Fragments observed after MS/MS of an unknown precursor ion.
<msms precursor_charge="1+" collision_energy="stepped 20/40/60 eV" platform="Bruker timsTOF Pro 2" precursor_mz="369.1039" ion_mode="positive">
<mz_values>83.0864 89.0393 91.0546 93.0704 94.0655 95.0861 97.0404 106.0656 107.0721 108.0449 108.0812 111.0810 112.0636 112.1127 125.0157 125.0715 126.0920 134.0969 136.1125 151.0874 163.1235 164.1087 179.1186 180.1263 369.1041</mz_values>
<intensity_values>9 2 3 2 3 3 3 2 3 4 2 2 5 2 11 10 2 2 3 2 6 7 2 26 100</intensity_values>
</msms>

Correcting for [M+H]+, the parent compound comes out at 369.1039 - 1.0073 = 368.0966 Da.
Taking C17H21ClN2O3S from the 145 candidates at 10 ppm (+1.3 ppm error, RDBE 8).
Peak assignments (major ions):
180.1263 C10H16N2O+, loss of C7H6ClO2S
164.1087 C10H14NO+, loss of C7H8ClNO2S
163.1235 C10H15N2+, loss of C7H7ClO3S
125.0715 C6H9N2O+, loss of C11H13ClO2S
125.0157 C7H6Cl+, loss of C10H16N2O3S; chlorobenzyl
112.0636 C5H8N2O+, loss of C12H14ClO2S
83.0864 C6H11+, loss of C11H11ClN2O3S
Substructures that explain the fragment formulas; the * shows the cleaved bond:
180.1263 *Nc1onc(C2CCCCC2)c1C
164.1087 *c1onc(C2CCCCC2)c1C
125.0157 *c1cc(Cl)ccc1C
83.0864 *C1CCCCC1
The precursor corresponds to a C17H21ClN2O3S species with structure Cc1ccc(Cl)cc1S(=O)(=O)Nc1onc(C2CCCCC2)c1C.
